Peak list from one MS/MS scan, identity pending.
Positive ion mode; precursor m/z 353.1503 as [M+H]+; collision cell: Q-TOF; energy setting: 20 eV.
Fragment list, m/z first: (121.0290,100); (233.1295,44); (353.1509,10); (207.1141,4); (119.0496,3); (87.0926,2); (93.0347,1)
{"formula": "C20H20N2O4", "name": "4-[4-(2,3-dihydro-1-benzofuran-3-carbonyl)piperazine-1-carbonyl]phenol", "smiles": "O=C(c1ccc(O)cc1)N1CCN(C(=O)C2COc3ccccc32)CC1"}
